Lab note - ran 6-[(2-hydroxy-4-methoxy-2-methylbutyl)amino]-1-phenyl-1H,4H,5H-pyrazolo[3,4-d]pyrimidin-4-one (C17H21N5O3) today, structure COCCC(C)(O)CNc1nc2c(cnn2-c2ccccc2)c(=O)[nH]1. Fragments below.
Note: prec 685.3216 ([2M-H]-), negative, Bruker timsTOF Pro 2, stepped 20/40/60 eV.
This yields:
240.089|15.6% (C12H10N5O-)
324.147|3.1% (C17H18N5O2-)
342.157|100.0% (C17H20N5O3-)
